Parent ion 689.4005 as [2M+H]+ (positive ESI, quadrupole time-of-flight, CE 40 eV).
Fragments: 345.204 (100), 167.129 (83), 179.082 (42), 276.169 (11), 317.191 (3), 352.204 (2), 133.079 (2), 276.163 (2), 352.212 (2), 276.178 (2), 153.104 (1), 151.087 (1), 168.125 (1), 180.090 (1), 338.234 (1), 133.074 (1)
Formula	C17H24N6O2
Smiles	O=C(c1c[nH]nc1C1CCOCC1)N1CCCC(Cn2ccnn2)C1
